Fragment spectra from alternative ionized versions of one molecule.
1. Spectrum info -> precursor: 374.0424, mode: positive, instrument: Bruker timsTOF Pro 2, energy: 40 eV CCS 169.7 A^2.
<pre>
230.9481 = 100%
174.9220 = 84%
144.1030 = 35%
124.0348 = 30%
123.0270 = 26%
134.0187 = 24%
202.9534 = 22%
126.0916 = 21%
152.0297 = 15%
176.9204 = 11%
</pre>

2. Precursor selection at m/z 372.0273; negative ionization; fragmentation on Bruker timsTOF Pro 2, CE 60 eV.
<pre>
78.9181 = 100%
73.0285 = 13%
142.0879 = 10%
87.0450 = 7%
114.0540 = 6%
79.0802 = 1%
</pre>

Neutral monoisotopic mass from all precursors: 373.0351 from 374.0424 as [M+H]+, 373.0346 from 372.0273 as [M-H]-.
Q: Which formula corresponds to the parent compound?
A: C15H20BrNO3S
Q: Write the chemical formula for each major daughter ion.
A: from the [M-H]- precursor, 142.0879 C7H12NO2-, 87.0450 C4H7O2-, 78.9181 Br-, 73.0285 C3H5O2-
Q: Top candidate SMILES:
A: CC(CN(C(=O)CCCc1ccc(Br)s1)C1CC1)C(=O)O
